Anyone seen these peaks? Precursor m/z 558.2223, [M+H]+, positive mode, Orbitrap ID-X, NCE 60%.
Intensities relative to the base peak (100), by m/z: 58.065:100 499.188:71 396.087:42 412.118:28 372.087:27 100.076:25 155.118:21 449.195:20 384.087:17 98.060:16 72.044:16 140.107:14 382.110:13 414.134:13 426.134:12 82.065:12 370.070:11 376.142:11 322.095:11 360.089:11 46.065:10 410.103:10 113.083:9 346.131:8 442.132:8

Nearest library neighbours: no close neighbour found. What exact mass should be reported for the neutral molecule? 557.2153. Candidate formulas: C26H32ClN7O5 (-0.6 ppm), C18H38F3N5O7S2 (-2.6 ppm), C16H32F5N9O5S (-3.1 ppm); 224 CHNOPSFCl formulas within 5 ppm. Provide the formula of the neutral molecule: C26H32ClN7O5. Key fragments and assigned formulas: 499.188 C24H28ClN6O4+, 155.118 C8H15N2O+, 100.076 C5H10NO+, 98.060 C5H8NO+, 58.065 C3H8N+. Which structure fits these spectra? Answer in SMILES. CNC(=O)COc1cc2cc(Nc3nc(N4CCC(C(=O)N(C)C)CC4)ncc3Cl)cc(OC)c2n(C)c1=O.
